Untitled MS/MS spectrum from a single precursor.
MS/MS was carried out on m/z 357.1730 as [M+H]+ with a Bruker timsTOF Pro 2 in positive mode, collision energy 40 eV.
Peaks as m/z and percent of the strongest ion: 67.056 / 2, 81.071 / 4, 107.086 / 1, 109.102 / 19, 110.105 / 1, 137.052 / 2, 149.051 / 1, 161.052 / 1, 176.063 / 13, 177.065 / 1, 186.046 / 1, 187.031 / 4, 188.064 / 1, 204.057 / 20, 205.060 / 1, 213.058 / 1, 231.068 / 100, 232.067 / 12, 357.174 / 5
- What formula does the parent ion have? C19H22FN4O2+
- Which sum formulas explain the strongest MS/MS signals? 231.068 C11H8FN4O+, 109.102 C8H13+, 81.071 C6H9+
- Give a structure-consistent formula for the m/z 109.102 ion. C8H13+
- What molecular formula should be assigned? C19H21FN4O2
- How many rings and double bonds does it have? 11
- Structural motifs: alcohol; benzene ring; pyrazole; pyrimidine; aryl fluoride
- Structure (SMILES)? CC1CCC(O)(Cn2cnc3c(cnn3-c3ccc(F)cc3)c2=O)CC1
- What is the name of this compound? 1-(4-fluorophenyl)-5-[(1-hydroxy-4-methylcyclohexyl)methyl]-1H,4H,5H-pyrazolo[3,4-d]pyrimidin-4-one
